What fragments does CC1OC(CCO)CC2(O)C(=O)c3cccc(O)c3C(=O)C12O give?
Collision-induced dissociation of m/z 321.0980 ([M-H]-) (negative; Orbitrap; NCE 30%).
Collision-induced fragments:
[59.0138,12]
[163.0038,21]
[173.0243,28]
[187.0399,46]
[189.0191,26]
[190.0270,37]
[191.0348,29]
[200.0112,24]
[201.0553,66]
[203.0711,16]
[204.0423,66]
[205.0502,38]
[219.0658,19]
[229.0499,100]
[247.0603,27]
[259.0602,27]
